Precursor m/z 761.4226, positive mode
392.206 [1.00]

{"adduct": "[2M+Na]+", "formula": "C20H27N5O2", "instrument": "Bruker timsTOF Pro 2", "collision_energy": "40 eV", "ccs": "272.1"}
